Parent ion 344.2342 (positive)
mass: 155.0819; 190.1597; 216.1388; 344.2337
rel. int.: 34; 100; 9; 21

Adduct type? [M+H]+. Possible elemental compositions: C10H30FN9OS (-2.6 ppm), C20H29N3O2 (+2.8 ppm), C15H30ClN7 (+5.2 ppm); 20 CHNOPSFCl formulas within 10 ppm. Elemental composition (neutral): C20H29N3O2. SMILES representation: O=C1NCCCCC1NC(=O)N1CCC(CCc2ccccc2)CC1. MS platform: Bruker timsTOF Pro 2. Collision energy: 20 eV. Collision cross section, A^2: 192.2.
